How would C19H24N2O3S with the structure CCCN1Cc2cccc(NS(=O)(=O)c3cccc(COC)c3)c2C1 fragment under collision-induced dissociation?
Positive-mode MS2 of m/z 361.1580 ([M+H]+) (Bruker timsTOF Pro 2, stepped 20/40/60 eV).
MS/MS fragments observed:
91.055(4%)  106.065(7%)  116.050(3%)  117.057(3%)  118.065(8%)
119.073(15%)  132.069(7%)  133.076(94%)  134.085(10%)  147.092(5%)
176.131(34%)  361.158(100%)
CCS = 177.1
